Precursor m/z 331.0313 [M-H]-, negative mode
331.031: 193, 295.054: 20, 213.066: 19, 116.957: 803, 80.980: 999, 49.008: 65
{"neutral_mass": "332.0386", "formula": "C16H13ClN2O2S", "fragments": "116.957 C4H2ClS-, 80.980 C4HS-", "smiles": "Cc1coc(-c2cc(NC(=O)c3ccc(Cl)s3)ccc2C)n1", "instrument": "Orbitrap ID-X, MSn scans merged into one pseudo-MS2", "collision_energy": "NCE 20/30/40/60 merged"}
